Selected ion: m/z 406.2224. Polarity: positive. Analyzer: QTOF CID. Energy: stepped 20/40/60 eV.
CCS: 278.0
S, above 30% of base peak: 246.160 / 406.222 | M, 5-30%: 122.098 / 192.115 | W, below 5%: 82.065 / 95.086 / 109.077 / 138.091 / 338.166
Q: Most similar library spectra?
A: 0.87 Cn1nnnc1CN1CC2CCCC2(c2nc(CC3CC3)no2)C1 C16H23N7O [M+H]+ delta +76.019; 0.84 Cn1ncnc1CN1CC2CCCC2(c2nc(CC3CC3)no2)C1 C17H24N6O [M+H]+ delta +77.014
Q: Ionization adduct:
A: [M+Na]+
Q: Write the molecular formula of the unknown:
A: C21H29N5O2
Q: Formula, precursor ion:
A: C21H29N5NaO2+
Q: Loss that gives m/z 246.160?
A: C7H9N2NaO
Q: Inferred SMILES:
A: C(c1nc(C2CCCC2)no1)N1CC2CCCC2(c2nc(CC3CC3)no2)C1
